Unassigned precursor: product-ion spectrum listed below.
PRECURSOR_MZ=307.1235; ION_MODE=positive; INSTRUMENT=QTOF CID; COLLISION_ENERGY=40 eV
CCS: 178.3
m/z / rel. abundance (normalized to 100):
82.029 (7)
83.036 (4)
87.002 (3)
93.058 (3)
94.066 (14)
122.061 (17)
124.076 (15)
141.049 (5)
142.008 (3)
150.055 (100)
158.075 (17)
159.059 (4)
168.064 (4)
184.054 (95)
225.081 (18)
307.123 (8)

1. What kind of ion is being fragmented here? [M+H]+
2. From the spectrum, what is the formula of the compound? C14H18N4O2S
3. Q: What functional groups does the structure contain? amide
4. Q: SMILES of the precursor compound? CCCCc1nnc(NC(=O)c2coc(CC3CC3)n2)s1
